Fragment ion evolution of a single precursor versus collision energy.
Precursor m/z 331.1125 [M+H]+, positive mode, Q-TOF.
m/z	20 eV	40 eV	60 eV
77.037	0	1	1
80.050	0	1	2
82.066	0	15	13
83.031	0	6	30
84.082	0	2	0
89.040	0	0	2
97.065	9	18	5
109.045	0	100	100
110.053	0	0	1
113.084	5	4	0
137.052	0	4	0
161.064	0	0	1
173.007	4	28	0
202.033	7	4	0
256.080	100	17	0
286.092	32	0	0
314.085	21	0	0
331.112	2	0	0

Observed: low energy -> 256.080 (C12H15FNO2S+) base peak; high energy -> 109.045 (C7H6F+) base peak.
Q: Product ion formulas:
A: 314.085 C14H17FNO4S+, 286.092 C13H17FNO3S+, 256.080 C12H15FNO2S+, 173.007 C7H6FO2S+, 109.045 C7H6F+, 97.065 C6H9O+, 82.066 C5H8N+
Q: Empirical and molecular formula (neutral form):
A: C14H19FN2O4S
Q: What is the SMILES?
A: Cc1ccc(F)cc1S(=O)(=O)NCC1(C(N)=O)CCOCC1
Q: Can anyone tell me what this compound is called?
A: 4-[(5-fluoro-2-methylbenzenesulfonamido)methyl]oxane-4-carboxamide
